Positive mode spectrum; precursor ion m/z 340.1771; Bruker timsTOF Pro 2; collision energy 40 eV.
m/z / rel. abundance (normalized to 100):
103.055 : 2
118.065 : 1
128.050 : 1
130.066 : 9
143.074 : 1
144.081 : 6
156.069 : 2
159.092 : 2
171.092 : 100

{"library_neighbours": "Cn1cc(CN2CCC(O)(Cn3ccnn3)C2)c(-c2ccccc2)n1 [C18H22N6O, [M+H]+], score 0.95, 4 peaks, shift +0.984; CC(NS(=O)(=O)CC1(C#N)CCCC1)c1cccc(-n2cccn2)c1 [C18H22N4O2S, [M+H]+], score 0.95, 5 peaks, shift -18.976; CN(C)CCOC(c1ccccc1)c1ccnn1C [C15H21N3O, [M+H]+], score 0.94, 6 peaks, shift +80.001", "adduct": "[M+H]+", "formula": "C18H21N5O2", "precursor_ion": "C18H22N5O2+", "smiles": "Cc1noc(C2COCCN2Cc2cn(-c3ccccc3)nc2C)n1"}
